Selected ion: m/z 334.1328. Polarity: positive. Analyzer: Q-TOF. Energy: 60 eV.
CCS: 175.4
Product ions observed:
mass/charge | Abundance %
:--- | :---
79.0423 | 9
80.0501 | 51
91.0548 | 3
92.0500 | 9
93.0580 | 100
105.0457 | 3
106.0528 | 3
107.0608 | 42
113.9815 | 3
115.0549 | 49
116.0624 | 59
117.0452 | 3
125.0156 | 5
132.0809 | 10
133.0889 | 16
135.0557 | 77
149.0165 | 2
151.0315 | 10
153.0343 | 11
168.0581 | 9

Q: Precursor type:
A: [M+H]+
Q: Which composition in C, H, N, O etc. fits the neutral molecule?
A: C17H20ClN3O2
Q: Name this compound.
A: 1-[1-(4-chlorophenyl)-1-methoxypropan-2-yl]-3-[(pyridin-4-yl)methyl]urea
Q: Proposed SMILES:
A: N(Cc1ccncc1)C(=O)NC(C)C(OC)c1ccc(Cl)cc1
